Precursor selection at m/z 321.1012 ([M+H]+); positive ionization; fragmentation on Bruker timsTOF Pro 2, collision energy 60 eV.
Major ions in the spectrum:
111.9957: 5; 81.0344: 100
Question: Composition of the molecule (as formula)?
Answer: C16H17ClN2O3
Question: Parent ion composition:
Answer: C16H18ClN2O3+
Question: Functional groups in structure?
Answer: amide, pyridine, furan, aryl chloride
Question: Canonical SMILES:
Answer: O=C(c1ncccc1Cl)N(Cc1ccco1)CC1CCCO1
Question: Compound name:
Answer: 3-chloro-N-[(furan-2-yl)methyl]-N-[(oxolan-2-yl)methyl]pyridine-2-carboxamide
